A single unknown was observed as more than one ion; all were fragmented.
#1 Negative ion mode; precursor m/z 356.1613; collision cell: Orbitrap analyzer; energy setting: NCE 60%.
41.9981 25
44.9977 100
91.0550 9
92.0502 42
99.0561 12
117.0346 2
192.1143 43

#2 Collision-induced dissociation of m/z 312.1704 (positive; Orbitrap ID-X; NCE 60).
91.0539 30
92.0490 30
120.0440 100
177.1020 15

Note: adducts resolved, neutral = 311.1631 from 356.1613 as [M+HCOO]-, 311.1631 from 312.1704 as [M+H]+.
Q: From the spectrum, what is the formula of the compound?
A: C18H21N3O2
Q: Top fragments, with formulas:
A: from the [M+H]+ precursor, 177.1020 C10H13N2O+, 120.0440 C7H6NO+, 92.0490 C6H6N+, 91.0539 C7H7+
Q: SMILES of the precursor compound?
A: Cc1ccc(C(=O)NCCCNC(=O)Cc2ccccc2)cn1
